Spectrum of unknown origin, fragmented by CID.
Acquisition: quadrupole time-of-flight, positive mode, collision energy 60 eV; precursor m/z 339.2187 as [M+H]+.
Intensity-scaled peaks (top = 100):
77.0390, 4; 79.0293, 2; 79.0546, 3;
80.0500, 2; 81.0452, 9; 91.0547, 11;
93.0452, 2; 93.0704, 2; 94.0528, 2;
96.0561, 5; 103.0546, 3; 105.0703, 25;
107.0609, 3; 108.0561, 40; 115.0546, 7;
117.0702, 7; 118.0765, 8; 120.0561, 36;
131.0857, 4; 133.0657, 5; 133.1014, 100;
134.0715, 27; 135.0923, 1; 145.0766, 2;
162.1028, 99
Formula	C20H26N4O
Smiles	C1CCN(c2cccnn2)C1CNC(=O)Cc1c(C)cc(C)cc1C
